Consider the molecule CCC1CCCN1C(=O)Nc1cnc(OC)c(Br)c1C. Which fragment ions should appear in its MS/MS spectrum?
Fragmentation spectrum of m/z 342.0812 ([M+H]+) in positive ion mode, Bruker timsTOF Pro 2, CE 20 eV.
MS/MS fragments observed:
100.1128 20
126.0920 7
242.9768 100
342.0814 53
CCS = 173.5
